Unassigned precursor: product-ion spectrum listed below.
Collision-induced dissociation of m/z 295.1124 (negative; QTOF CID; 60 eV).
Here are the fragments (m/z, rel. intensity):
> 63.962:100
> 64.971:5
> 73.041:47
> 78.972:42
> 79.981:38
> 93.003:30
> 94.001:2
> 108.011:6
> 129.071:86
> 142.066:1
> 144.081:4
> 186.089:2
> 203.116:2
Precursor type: [M-H]-
Ion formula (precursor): C14H19N2O3S-
Propose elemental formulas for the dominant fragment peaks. 144.081 C10H10N-; 108.011 C2H6NO2S-; 79.981 H2NO2S-; 78.972 HNO2S-; 73.041 C2H5N2O-; 64.971 HO2S-; 63.962 O2S-
Proposed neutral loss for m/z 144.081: C4H9NO3S
Neutral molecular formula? C14H20N2O3S
RDBE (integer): 6
Anyone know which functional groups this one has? amide; sulfonamide; benzene ring
Write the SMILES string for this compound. CCS(=O)(=O)NCC(=O)NC1CCc2c(C)cccc21
Structure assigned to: 2-ethanesulfonamido-N-(4-methyl-2,3-dihydro-1H-inden-1-yl)acetamide
